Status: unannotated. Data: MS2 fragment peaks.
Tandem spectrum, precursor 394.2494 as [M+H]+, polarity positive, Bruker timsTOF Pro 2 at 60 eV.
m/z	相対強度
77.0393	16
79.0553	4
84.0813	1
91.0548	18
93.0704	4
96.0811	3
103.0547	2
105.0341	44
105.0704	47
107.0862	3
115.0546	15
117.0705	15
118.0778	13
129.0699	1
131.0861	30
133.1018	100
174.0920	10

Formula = C24H31N3O2
Smiles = Cc1ccc(C(C)NC(=O)CN2CCC(NC(=O)c3ccccc3)CC2)cc1C
Name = N-[1-({[1-(3,4-dimethylphenyl)ethyl]carbamoyl}methyl)piperidin-4-yl]benzamide
